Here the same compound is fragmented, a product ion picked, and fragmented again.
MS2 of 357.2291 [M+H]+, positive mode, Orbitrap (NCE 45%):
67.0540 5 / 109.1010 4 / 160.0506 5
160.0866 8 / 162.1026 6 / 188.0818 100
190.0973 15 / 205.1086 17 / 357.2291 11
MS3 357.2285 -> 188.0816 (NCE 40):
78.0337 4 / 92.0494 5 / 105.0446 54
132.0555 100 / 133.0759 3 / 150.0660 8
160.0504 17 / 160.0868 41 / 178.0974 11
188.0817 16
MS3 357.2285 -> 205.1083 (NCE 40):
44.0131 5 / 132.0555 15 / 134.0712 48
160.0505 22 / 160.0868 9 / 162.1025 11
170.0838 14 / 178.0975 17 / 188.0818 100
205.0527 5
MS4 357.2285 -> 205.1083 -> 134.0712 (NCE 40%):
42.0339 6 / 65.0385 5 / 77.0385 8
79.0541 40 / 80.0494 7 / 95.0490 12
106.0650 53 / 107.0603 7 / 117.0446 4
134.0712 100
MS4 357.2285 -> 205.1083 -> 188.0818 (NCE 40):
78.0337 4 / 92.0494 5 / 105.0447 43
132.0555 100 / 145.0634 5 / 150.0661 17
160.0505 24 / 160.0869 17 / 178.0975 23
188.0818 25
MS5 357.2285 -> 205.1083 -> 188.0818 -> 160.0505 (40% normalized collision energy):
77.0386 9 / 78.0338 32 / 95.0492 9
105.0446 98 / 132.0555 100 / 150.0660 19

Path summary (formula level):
C20H29N4O2+ -(C10H19NO)-> C10H10N3O+
C20H29N4O2+ -(C10H16O)-> C10H13N4O+ -(C3H5NO)-> C7H8N3+
C20H29N4O2+ -(C10H16O)-> C10H13N4O+ -(H3N)-> C10H10N3O+ -(C2H4)-> C8H6N3O+
Question: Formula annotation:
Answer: C20H28N4O2
Question: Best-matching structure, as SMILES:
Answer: C1CC2(CCO1)CCC(NC(=O)c1cc3cnn(CC)c3nc1C)CC2
